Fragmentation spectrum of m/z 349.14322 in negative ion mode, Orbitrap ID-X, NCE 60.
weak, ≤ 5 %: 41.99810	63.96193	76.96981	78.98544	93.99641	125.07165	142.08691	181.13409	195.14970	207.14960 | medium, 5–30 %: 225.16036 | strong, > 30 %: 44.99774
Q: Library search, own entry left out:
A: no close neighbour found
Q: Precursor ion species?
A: [M+HCOO]-
Q: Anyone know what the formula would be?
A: C13H24N2O4S
Q: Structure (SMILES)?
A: CC1CC(C(=O)NC2CCCN(S(C)(=O)=O)C2)CCO1
Q: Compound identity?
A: N-(1-methanesulfonylpiperidin-3-yl)-2-methyloxane-4-carboxamide
